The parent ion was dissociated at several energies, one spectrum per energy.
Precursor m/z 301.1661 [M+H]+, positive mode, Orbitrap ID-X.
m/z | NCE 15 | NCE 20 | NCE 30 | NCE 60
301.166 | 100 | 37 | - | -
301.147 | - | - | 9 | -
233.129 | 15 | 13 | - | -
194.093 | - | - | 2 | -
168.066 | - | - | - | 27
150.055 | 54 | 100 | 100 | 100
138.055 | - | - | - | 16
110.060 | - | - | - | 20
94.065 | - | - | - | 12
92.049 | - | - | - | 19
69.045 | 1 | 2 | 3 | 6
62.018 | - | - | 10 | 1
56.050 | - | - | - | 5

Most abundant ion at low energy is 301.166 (C16H21N4O2+); at high energy it is 150.055 (C8H8NO2+).
MS2 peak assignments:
233.129 C13H17N2O2+; 150.055 C8H8NO2+; 138.055 C7H8NO2+; 110.060 C6H8NO+; 94.065 C6H8N+; 92.049 C6H6N+
Best-fit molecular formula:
C16H20N4O2
Deduced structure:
COc1nc(C)ccc1C(=O)N1CCC(n2ccnc2)CC1
